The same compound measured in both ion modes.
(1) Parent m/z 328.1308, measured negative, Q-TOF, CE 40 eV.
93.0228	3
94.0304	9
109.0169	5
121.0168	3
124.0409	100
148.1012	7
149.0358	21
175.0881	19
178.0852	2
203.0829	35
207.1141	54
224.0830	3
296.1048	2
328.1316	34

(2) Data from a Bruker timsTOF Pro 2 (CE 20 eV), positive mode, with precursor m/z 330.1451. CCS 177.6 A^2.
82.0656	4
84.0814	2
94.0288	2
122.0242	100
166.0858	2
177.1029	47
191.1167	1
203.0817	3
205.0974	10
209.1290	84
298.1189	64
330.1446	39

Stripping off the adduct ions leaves 329.1381 from 328.1308 as [M-H]-; 329.1378 from 330.1451 as [M+H]+.
Q: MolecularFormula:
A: C17H19N3O4
Q: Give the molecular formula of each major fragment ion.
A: from the [M-H]- precursor, 207.1141 C11H15N2O2-; 203.0829 C11H11N2O2-; 175.0881 C10H11N2O-; 149.0358 C7H5N2O2-; 124.0409 C6H6NO2-
Q: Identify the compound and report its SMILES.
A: COC(=O)c1cccn1C1CCN(C(=O)c2ccc(O)nc2)CC1
